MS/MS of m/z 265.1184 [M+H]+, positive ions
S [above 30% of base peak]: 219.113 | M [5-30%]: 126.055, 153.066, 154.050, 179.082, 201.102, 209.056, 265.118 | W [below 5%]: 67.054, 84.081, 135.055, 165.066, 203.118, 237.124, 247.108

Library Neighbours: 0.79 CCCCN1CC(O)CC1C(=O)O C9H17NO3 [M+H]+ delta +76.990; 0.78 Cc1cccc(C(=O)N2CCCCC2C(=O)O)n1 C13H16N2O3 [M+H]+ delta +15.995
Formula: C13H16N2O4
Precursor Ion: C13H17N2O4+
Smiles: COc1ccnc(C(=O)NC(CC2CC2)C(=O)O)c1
Instrument: Orbitrap ID-X
Collision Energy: NCE 20%
